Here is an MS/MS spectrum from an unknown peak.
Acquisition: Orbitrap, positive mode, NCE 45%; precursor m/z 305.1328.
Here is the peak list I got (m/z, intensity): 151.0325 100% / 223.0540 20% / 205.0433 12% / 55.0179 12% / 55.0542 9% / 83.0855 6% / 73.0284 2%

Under [M+H]+, neutral M equals 305.1328 - 1.0073 = 304.1255 Da.
20 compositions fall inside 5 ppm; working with C16H20N2O2S (+3.2 ppm; RDBE 8).
Subformula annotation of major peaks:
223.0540 C10H11N2O2S+, loss of C6H10
205.0433 C10H9N2OS+, loss of C6H12O
151.0325 C7H7N2S+, loss of C9H14O2
83.0855 C6H11+, loss of C10H10N2O2S
55.0542 C4H7+, loss of C12H14N2O2S
55.0179 C3H3O+, loss of C13H18N2OS
Product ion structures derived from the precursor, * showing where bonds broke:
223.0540 *n1c(SCCC(=O)O)nc2ccccc21
205.0433 *C(=O)CCSc1nc2ccccc2n1*
151.0325 *Sc1nc2ccccc2n1*
83.0855 *C1CCCCC1
We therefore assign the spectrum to O=C(O)CCSc1nc2ccccc2n1C1CCCCC1, a compound of formula C16H20N2O2S.
